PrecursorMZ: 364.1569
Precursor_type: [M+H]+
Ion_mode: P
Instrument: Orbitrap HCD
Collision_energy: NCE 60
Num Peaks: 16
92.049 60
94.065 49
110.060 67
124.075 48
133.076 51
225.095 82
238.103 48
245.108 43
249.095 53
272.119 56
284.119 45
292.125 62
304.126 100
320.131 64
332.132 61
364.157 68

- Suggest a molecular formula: C20H18FN5O
- Functional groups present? alcohol; benzene ring; pyridine; pyrazole; aryl fluoride
- Proposed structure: Cc1cccc(-c2[nH]ncc2-c2ccc(F)c(-c3cnn(CCO)c3)c2)n1
